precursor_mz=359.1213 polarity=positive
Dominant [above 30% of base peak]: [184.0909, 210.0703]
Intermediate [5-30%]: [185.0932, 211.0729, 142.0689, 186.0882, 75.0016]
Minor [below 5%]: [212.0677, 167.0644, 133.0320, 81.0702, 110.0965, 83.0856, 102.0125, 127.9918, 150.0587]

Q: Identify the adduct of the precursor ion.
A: [M+H]+
Q: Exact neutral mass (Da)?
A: 358.1133
Q: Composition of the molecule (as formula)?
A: C14H22N4O3S2
Q: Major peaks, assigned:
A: 210.0703 C9H12N3OS+, 184.0909 C8H14N3S+, 167.0644 C8H11N2S+
Q: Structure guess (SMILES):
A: O=C(Nc1nnc(C2CCCCC2)s1)NC1CCS(=O)(=O)CC1
Q: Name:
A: 3-(5-cyclohexyl-1,3,4-thiadiazol-2-yl)-1-(1,1-dioxo-1lambda6-thian-4-yl)urea
Q: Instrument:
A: Bruker timsTOF Pro 2
Q: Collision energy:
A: 40 eV
Q: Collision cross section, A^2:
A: 192.0
